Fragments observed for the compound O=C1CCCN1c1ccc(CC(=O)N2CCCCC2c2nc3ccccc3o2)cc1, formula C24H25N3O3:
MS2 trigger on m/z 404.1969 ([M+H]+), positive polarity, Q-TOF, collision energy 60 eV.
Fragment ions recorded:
84.082; 999
91.055; 23
106.066; 262
118.066; 33
119.074; 38
120.045; 477
131.086; 104
146.097; 48
174.092; 1000
186.091; 26
202.087; 78
CCS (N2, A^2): 191.3
